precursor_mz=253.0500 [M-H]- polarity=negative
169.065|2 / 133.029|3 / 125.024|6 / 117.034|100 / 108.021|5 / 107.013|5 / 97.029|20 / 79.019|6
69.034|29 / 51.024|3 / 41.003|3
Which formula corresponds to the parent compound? C15H10O4. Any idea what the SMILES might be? O=c1cc(-c2ccccc2O)oc2ccc(O)cc12. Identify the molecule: 6,2'-Dihydroxyflavone. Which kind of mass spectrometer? Orbitrap ID-X. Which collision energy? NCE 60.
